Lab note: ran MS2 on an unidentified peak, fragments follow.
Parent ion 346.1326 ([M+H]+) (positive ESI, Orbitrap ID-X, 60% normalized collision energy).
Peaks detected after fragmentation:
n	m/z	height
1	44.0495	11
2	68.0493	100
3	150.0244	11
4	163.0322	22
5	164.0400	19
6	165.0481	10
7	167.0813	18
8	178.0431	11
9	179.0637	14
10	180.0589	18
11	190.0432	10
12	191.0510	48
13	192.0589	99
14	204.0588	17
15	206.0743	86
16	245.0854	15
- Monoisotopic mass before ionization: 345.1259
- Formula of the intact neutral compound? C16H19N5O2S
- Functional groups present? imide, urea, piperazine, thiophene, pyrimidine
- Give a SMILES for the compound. CCc1cc2c(N3CCN4C(=O)N(CC)C(=O)C4C3)ncnc2s1
